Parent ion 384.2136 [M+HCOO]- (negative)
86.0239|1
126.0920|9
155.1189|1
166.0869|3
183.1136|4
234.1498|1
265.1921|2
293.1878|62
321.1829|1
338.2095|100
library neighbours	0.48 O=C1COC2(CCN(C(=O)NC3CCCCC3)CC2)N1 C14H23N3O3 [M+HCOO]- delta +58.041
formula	C17H29N3O4
smiles	C1(C(=O)NCC(O)C(N)=O)CCC(NC(=O)CC2CCCC2)CC1
instrument	Bruker timsTOF Pro 2
collision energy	20/40/60 eV combined
ccs	193.9
